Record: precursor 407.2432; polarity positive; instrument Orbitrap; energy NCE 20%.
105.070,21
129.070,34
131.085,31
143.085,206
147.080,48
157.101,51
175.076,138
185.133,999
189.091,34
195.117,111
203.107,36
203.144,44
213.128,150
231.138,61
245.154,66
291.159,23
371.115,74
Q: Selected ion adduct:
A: [M+H]+
Q: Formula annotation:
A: C23H34O6
Q: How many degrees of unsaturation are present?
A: 7
Q: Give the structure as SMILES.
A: C=C1C(=O)OC2CC(C)=C(C(C)CCCOC(C)=O)C(OC(=O)CC(C)CC)C12
